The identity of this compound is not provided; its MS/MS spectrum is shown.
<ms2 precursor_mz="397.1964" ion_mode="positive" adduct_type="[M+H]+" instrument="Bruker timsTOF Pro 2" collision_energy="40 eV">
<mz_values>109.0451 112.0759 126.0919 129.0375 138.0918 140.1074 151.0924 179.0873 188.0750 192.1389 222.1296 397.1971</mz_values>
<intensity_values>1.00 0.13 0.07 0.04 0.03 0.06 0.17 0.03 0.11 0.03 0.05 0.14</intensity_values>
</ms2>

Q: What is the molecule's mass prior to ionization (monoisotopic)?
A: 396.1883
Q: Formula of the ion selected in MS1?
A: C20H30FN2O3S+
Q: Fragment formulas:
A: 151.0924 C10H12F+, 140.1074 C8H14NO+, 126.0919 C7H12NO+, 112.0759 C6H10NO+, 109.0451 C7H6F+
Q: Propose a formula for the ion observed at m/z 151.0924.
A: C10H12F+
Q: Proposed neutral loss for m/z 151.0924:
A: C10H18N2O3S
Q: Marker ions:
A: 109.0451 = fluorobenzyl
Q: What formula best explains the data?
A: C20H29FN2O3S
Q: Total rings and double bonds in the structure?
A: 7
Q: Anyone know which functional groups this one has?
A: amide; benzene ring; morpholine; aryl fluoride
Q: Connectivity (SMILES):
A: CN=S1(=O)CCC2(CC1)CN(C(=O)C(C)CCc1ccccc1F)CCO2
